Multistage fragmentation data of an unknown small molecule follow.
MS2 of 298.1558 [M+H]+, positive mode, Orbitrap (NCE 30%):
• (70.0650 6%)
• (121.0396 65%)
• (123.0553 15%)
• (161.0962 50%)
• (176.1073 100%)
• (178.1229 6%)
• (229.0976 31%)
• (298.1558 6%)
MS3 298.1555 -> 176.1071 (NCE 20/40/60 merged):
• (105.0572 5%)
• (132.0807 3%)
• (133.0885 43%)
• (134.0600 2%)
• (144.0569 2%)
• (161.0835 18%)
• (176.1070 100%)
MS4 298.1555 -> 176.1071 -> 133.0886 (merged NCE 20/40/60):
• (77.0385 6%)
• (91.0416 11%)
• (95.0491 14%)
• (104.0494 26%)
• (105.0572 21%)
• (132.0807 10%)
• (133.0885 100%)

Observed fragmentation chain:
C17H20N3O2+ -(C6H6N2O)-> C11H14NO+ -(C2H3O)-> C9H11N+
Formula	C17H19N3O2
Smiles	COc1ccc(C2CCCN2C(=O)c2cncnc2C)cc1
